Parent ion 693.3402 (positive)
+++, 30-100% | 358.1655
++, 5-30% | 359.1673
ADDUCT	[2M+Na]+
FORMULA	C19H21N5O
INSTRUMENT	Bruker timsTOF Pro 2
COLLISION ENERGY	40 eV
CCS	275.5
